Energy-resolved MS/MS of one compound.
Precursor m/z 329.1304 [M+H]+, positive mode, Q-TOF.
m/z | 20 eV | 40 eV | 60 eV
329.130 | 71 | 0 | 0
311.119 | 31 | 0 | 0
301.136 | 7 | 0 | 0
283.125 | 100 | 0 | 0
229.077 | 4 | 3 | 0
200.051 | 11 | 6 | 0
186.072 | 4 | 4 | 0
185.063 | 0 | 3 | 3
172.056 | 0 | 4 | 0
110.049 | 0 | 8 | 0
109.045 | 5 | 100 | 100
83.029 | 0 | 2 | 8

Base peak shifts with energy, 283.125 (C17H16FN2O+) first, then 109.045 (C7H6F+) at the top of the ramp.
1. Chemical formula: C18H17FN2O3
2. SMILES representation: O=C(O)c1cc(C(=O)N(Cc2ccc(F)cc2)CC2CC2)ccn1
